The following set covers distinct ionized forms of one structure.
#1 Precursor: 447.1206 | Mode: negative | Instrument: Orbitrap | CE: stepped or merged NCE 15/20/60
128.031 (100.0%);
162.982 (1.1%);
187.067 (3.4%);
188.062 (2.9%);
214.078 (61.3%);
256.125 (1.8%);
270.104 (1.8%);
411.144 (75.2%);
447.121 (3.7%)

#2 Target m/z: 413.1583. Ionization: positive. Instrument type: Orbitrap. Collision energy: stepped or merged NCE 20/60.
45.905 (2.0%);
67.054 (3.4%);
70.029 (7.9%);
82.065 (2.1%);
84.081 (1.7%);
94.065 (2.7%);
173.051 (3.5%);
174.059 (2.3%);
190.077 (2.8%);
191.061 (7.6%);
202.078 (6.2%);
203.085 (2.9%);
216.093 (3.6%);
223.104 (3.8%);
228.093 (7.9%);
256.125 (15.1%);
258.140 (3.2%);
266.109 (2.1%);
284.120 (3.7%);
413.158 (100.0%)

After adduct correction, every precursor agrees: 412.1512 from 447.1206 as [M+Cl]-; 412.1510 from 413.1583 as [M+H]+.
Question: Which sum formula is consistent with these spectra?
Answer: C22H19F3N4O
Question: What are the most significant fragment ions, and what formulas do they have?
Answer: from the [M+Cl]- precursor, 411.144 C22H18F3N4O-, 214.078 C12H9FN3-, 187.067 C11H8FN2-, 128.031 C6H4F2N-
Question: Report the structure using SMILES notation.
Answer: O=C(Nc1cc(F)cc(F)c1)C1CCCN(c2ccnc(-c3ccc(F)cc3)n2)C1
